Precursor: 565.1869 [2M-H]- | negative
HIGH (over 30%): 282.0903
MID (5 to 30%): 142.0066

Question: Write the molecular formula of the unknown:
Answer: C14H18ClNO3
Question: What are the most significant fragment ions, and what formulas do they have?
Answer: 282.0903 C14H17ClNO3-, 142.0066 C6H5ClNO-
Question: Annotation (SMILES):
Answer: CCC1CC(C(=O)Nc2cc(Cl)ccc2O)CCO1
Question: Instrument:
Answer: Bruker timsTOF Pro 2
Question: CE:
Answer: 40 eV
Question: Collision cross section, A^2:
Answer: 232.6
